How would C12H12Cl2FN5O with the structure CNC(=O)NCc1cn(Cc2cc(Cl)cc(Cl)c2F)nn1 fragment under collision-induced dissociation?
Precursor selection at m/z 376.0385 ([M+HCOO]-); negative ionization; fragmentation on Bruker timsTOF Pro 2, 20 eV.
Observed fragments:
intense (above 30% of base peak): 197.9884 224.9992 [C10H7Cl2N2-] 330.0326 [C12H11Cl2FN5O-]
moderate (5-30%): 144.9605 [C6H3Cl2-] 162.9526 [C6H2Cl2F-] 227.9761 239.0131 245.0038 [C11H3ClFN4-]
faint (below 5%): 173.0522 183.9728 183.9869 239.0180 246.0394
